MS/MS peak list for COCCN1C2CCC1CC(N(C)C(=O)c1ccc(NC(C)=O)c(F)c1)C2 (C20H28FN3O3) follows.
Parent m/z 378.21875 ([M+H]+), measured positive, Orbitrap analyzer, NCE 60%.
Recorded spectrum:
180.04602 (51) C9H7FNO2+; 168.13882 (29) C10H18NO+; 154.06672 (10) C8H9FNO+; 142.12297 (10) C8H16NO+; 140.10729 (17) C8H14NO+;
138.03529 (100) C7H5FNO+; 112.05589 (14) C6H7FN+; 95.04921 (14) C6H7O+; 93.06995 (31) C7H9+; 91.05432 (29) C7H7+;
67.05422 (23) C5H7+; 59.04917 (15) C3H7O+
